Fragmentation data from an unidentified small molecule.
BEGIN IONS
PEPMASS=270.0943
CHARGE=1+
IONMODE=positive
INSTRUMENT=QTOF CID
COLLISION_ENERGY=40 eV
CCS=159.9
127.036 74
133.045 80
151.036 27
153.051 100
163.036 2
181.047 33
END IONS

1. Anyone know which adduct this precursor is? [M+H]+
2. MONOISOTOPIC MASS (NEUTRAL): 269.0863
3. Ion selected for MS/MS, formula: C13H14F2NO3+
4. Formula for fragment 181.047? C10H7F2O+
5. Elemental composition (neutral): C13H13F2NO3
6. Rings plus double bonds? 7
7. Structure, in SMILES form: O=C(O)CCNC(=O)C1CC1c1cc(F)ccc1F
